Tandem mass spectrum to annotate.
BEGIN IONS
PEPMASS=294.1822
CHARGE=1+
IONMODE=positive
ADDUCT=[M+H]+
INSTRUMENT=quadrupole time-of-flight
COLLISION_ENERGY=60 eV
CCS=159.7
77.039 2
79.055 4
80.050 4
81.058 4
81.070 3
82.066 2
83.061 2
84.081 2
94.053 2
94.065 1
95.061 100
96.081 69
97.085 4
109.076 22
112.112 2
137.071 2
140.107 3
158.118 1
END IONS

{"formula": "C15H23N3O3", "smiles": "Cn1nccc1CCC(=O)N1CCCC(CCC(=O)O)C1"}
